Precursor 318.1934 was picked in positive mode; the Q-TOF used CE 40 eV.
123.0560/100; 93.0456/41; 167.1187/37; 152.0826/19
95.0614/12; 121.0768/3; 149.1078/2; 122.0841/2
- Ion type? [M+H]+
- Neutral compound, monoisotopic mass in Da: 317.1852
- Anyone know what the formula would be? C16H23N5O2
- Product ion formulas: 167.1187 C9H15N2O+, 152.0826 C7H10N3O+, 123.0560 C6H7N2O+, 95.0614 C5H7N2+, 93.0456 C5H5N2+
- SMILES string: n1(C)nccc1C1OCCCC1CNCc1nccnc1OC
